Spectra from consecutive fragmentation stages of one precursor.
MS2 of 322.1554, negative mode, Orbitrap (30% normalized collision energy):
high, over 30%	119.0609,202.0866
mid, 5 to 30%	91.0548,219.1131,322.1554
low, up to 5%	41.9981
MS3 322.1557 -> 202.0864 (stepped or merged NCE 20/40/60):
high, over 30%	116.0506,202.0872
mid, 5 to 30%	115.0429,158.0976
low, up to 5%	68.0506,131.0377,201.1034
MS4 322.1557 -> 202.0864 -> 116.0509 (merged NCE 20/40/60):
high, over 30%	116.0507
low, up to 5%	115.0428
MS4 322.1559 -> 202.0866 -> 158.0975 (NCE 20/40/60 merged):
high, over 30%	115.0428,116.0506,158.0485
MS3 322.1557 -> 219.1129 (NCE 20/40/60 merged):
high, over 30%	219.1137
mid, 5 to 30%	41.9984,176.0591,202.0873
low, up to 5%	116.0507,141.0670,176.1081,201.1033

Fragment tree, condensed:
C19H20N3O2- -(C7H8N2)-> C12H12NO2- -(C4H6O2)-> C8H6N-
C19H20N3O2- -(C7H8N2)-> C12H12NO2- -(CO2)-> C11H12N-
C19H20N3O2- -(C7H5N)-> C12H15N2O2-
Adduct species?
[M-H]-
Elemental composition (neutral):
C19H21N3O2
Identify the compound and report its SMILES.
CC(C)C(NC(=O)c1ccccc1)C(=O)NN=Cc1ccccc1
